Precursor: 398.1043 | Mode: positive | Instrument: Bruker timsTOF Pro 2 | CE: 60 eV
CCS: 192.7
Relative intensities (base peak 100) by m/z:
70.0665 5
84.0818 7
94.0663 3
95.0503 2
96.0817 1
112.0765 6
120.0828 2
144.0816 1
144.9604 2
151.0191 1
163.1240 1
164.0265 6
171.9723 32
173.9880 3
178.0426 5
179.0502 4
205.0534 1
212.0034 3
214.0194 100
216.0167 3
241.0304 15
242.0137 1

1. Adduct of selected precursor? [M+H]+
2. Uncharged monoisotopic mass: 397.0960
3. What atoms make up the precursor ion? C18H22Cl2N3O3+
4. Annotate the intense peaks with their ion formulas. 241.0304 C11H11Cl2N2+, 214.0194 C10H10Cl2N+, 178.0426 C10H9ClN+, 171.9723 C7H4Cl2N+, 164.0265 C9H7ClN+, 112.0765 C6H10NO+, 84.0818 C5H10N+, 70.0665 C4H8N+
5. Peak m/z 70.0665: C4H8N+
6. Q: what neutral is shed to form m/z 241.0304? C7H11NO3
7. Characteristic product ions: 84.0818 = tetrahydropyridinium (piperidine type)
8. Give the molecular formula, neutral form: C18H21Cl2N3O3
9. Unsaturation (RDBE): 9
10. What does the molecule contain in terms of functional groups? amide; lactam; benzene ring; aryl chloride
11. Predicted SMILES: O=C1CCCCC(C(=O)NC2CCCN(c3ccc(Cl)cc3Cl)C2=O)N1
